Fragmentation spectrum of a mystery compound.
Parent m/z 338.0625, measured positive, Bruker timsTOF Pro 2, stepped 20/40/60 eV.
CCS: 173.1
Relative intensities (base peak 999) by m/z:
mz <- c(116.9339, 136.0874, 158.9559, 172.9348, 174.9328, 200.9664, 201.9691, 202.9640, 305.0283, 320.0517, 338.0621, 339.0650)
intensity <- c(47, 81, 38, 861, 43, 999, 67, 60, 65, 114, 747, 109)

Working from [M+H]+: M = 338.0625 - 1.0073 = 337.0552 Da.
Elemental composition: C13H16BrN5O, +4.2 ppm, RDBE 8.
Product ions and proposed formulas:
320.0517 C13H15BrN5+, loss of water (H2O)
305.0283 C12H12BrN5+, loss of CH5O
200.9664 C6H6BrN2O+, loss of C7H11N3
172.9348 C4H2BrN2O+, loss of C9H15N3
158.9559 C4H4BrN2+, loss of C9H13N3O
136.0874 C7H10N3+, loss of C6H7BrN2O
Fragment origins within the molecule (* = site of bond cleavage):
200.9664 *C(=O)c1nn(CC)cc1Br
172.9348 *C(=O)c1nn(*)cc1Br
158.9559 *Cn1cc(Br)c(*)n1
136.0874 *Nc1cccnc1N(C)C
These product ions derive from c1(N(C)C)ncccc1NC(=O)c1nn(CC)cc1Br, molecular formula C13H16BrN5O.
